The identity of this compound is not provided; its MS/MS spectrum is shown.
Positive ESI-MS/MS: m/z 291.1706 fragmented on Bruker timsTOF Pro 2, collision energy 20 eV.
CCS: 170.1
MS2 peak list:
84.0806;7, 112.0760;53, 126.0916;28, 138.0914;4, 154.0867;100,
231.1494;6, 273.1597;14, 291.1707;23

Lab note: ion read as [M+H]+, so M = 291.1706 - 1.0073 = 290.1633 Da.
Got 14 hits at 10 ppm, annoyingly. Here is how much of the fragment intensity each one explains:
C16H22N2O3 +1.0 ppm, 100%
C9H22N8OS -1.4 ppm, 97%
C10H23N6O2P +4.5 ppm, 100%
C9H19FN8O2 +6.3 ppm, 100%
Tie-break: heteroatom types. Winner C16H22N2O3 (+1.0 ppm, RDBE 7); runner-up C10H23N6O2P needs more element kinds.
With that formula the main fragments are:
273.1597 C16H21N2O2+, loss of water (H2O)
231.1494 C14H19N2O+, loss of C2H4O2
154.0867 C8H12NO2+, loss of C8H11NO
138.0914 C8H12NO+, loss of C8H11NO2
126.0916 C7H12NO+, loss of C9H11NO2
112.0760 C6H10NO+, loss of C10H13NO2
84.0806 C5H10N+, loss of C11H13NO3; tetrahydropyridinium (piperidine type)
Cleaved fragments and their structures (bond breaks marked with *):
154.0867 *C(=O)C1CCCN(C(C)=O)C1
138.0914 *Nc1cc(C)ccc1OC
126.0916 *C1CCCN(C(C)=O)C1
84.0806 *C1CCCN(*)C1
Verdict: COc1ccc(C)cc1NC(=O)C1CCCN(C(C)=O)C1 (formula C16H22N2O3).
